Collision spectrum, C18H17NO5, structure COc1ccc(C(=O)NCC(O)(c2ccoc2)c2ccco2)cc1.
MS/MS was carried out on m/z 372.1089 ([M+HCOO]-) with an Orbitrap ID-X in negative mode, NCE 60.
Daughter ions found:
m/z & intensidad \\
44.9975 & 100 \\
123.0314 & 12 \\
67.0181 & 8 \\
200.0336 & 8 \\
174.0545 & 6 \\
215.0570 & 5 \\
214.0491 & 4 \\
159.0311 & 3 \\
